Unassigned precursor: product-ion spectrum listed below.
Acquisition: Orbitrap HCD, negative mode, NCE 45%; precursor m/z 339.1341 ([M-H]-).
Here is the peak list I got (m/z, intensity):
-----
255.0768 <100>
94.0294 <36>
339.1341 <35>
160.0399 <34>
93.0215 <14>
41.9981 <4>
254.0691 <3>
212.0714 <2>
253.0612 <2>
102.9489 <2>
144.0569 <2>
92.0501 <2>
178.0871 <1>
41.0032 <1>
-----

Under [M-H]-, neutral M equals 339.1341 + 1.0073 = 340.1414 Da.
Considering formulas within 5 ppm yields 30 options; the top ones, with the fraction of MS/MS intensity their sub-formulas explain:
C13H21N6O3P +0.3 ppm, 99%
C12H17FN8O3 +1.8 ppm, 98%
C19H20N2O4 -2.7 ppm, 98%
Parsimony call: C19H20N2O4 (-2.7 ppm, RDBE 11) beats C13H21N6O3P, which covers the fragments equally but needs more heteroatom kinds.
Diagnostic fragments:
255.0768 C14H11N2O3-, loss of C5H8O
160.0399 C9H6NO2-, loss of C10H13NO2
94.0294 C5H4NO-, loss of C14H15NO3
93.0215 C5H3NO-, loss of C14H16NO3
41.9981 CNO-, loss of C18H19NO3; cyanate
Fragment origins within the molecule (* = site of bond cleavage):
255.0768 *Oc1cc(C(=O)Nc2ccc(C(C)=O)cc2)ccn1
160.0399 *C(=O)Nc1ccc(C(C)=O)cc1
94.0294 *Oc1cc(*)ccn1
93.0215 *Oc1cc(*)ccn1
The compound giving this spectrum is N-(4-acetylphenyl)-2-(oxan-4-yloxy)pyridine-4-carboxamide, C19H20N2O4, SMILES CC(=O)c1ccc(NC(=O)c2ccnc(OC3CCOCC3)c2)cc1.
